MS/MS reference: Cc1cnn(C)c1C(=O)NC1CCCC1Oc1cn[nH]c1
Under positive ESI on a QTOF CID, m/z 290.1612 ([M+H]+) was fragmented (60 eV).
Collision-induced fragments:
84.081 5 C5H10N+
85.040 7 C3H5N2O+
93.044 16 C5H5N2+
94.065 8 C6H8N+
95.060 30 C5H7N2+
97.076 19 C5H9N2+
109.040 45 C5H5N2O+
109.077 23 C6H9N2+
121.076 11 C7H9N2+
123.055 100 C6H7N2O+
123.092 37 C7H11N2+
135.092 11 C8H11N2+
